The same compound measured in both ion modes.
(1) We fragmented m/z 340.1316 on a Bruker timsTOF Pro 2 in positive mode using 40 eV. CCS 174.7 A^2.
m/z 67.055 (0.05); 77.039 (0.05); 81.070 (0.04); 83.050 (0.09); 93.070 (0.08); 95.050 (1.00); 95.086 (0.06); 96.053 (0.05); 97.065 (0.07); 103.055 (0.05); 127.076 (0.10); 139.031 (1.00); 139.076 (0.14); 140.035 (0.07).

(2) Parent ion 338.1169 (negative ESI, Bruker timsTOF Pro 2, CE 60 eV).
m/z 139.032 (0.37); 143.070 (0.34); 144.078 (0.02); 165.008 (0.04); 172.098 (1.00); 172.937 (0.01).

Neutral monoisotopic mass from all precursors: 339.1243 from 340.1316 as [M+H]+, 339.1242 from 338.1169 as [M-H]-.
1. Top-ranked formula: C17H22ClNO4
2. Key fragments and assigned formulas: from the [M-H]- precursor, 172.098 C8H14NO3-, 143.070 C7H11O3-, 139.032 C8H8Cl-
3. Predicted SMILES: Cc1cccc(CC(=O)NCC(C(=O)O)C2CCOCC2)c1Cl
4. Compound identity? 3-[2-(2-chloro-3-methylphenyl)acetamido]-2-(oxan-4-yl)propanoic acid
